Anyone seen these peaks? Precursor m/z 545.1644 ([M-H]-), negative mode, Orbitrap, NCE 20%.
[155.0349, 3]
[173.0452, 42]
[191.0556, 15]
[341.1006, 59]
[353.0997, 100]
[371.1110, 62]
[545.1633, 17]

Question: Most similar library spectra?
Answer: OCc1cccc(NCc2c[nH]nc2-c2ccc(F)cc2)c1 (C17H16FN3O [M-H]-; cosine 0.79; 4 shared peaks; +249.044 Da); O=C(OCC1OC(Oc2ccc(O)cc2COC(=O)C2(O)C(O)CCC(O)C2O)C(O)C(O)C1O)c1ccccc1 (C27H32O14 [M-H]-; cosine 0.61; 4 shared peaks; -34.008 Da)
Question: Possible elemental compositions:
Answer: C18H30Cl2F6N6O2 (+1.0 ppm), C21H28F2N6O7S (+1.6 ppm), C21H29Cl2F5N6O (+3.1 ppm), C27H30O12 (-3.8 ppm), C22H29F3N6O3S2 (+4.0 ppm); 298 CHNOPSFCl formulas within 5 ppm
Question: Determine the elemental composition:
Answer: C27H30O12
Question: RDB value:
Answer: 13
Question: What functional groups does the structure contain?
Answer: carboxylic acid, ester, phenol, alcohol, methoxy, benzene ring
Question: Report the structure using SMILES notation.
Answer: COc1cc(C2Oc3c(OC)cc(C=CC(=O)OC4CC(O)(C(=O)O)CC(O)C4O)cc3C2CO)ccc1O
